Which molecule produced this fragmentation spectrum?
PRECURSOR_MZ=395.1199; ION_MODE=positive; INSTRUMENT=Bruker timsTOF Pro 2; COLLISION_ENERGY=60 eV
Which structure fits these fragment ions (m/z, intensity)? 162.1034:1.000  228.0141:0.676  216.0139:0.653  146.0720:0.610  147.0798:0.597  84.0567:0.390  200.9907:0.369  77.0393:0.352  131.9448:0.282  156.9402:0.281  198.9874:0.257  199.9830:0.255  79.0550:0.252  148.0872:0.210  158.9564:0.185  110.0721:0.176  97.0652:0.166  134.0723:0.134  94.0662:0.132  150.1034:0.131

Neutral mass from [M+H]+: 395.1199 - 1.0073 = 394.1126 Da.
Allowing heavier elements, C16H23BrN6O fits at +2.4 ppm (RDBE 8).
MS2 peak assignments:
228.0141 C8H11BrN3+, loss of C8H13N3O
216.0139 C7H11BrN3+, loss of C9H13N3O
162.1034 C9H12N3+, loss of C7H12BrN3O
146.0720 C8H8N3+, loss of C8H16BrN3O
84.0567 C3H6N3+, loss of C13H18BrN3O
Interpreted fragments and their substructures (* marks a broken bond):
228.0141 *CNc1nc(C(C)C)ncc1Br
216.0139 *Nc1nc(C(C)C)ncc1Br
162.1034 *CC1CC(c2nncn2C)CC1*
84.0567 *c1nncn1C
The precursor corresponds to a C16H23BrN6O species with structure OC1CC(c2nncn2C)CC1CNc1nc(C(C)C)ncc1Br.
